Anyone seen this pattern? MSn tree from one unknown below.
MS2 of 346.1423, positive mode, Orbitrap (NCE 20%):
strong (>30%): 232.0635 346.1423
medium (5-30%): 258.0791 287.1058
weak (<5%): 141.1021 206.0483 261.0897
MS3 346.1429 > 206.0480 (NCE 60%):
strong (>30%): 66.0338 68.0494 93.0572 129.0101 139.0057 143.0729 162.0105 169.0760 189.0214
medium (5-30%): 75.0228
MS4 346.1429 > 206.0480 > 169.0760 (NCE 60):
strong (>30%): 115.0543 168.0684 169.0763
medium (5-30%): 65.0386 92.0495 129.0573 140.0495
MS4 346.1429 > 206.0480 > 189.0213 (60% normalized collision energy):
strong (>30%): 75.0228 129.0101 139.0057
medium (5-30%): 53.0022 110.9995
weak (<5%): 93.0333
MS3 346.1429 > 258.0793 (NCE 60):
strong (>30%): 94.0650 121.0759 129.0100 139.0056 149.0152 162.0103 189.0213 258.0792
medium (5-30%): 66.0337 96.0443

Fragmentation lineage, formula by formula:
C17H21ClN5O+ -(C7H12N2O)-> C10H9ClN3+ -(H3N)-> C10H6ClN2+
C17H21ClN5O+ -(C3H8N2O)-> C14H13ClN3+
Adduct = [M+H]+
Formula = C17H20ClN5O
Smiles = C(C(=O)NC)N1CCN(c2ccc(-c3ccccc3Cl)nn2)CC1
